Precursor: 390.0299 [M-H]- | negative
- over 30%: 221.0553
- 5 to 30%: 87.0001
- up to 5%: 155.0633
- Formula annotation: C15H13ClF3N3O2S
- Degrees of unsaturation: 9
- Groups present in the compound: amide; benzene ring; trifluoromethyl; aryl chloride
- Tentative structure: O=C(Nc1nc(-c2ccccc2Cl)ns1)C1(C(F)(F)F)CCOCC1
- Which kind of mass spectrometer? Bruker timsTOF Pro 2
- Collision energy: 60 eV
- Collision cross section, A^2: 184.1
